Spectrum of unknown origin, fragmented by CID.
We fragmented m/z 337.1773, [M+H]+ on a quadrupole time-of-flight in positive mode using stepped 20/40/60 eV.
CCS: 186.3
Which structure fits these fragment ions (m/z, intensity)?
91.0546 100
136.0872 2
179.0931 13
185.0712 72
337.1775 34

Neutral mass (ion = [M+H]+): 337.1773 - 1.0073 = 336.1700 Da.
Mass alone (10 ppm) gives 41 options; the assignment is C18H20N6O, error +0.5 ppm, RDBE 12.
MS2 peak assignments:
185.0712 C11H9N2O+, loss of C7H12N4
179.0931 C8H11N4O+, loss of C10H10N2
91.0546 C7H7+, loss of C11H14N6O; benzyl/tropylium
Product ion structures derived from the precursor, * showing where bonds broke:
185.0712 *C(=O)c1cnn(Cc2ccccc2)c1
179.0931 *C(=O)N1CCC(c2n[nH]c(C)n2)C1
91.0546 *Cc1ccccc1
Note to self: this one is Cc1nc(C2CCN(C(=O)c3cnn(Cc4ccccc4)c3)C2)n[nH]1, C18H20N6O.
